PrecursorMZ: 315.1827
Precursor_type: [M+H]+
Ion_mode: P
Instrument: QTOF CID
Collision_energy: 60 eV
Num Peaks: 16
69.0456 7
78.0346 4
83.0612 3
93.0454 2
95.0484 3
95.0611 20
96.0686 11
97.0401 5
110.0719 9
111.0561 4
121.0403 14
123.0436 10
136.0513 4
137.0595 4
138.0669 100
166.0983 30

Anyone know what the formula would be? C17H22N4O2. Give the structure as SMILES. CCc1ccccc1NC(=O)C(=O)Nc1c(C)nn(CC)c1C.
